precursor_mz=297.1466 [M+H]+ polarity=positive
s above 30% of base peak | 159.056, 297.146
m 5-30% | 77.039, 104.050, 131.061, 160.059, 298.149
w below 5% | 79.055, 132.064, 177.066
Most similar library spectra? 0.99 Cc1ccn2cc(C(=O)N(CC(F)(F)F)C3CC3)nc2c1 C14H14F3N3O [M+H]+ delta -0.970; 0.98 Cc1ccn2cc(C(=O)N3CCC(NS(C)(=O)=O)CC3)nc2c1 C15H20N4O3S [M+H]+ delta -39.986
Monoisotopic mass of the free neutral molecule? 296.1386
Molecular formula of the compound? C15H16N6O
Fragment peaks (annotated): 159.056 C9H7N2O+, 131.061 C8H7N2+
Best-matching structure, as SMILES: Cc1ccn2cc(C(=O)N3CCn4c(C)nnc4C3)nc2c1
Instrument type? Bruker timsTOF Pro 2
Energy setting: stepped 20/40/60 eV
CCS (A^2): 172.2
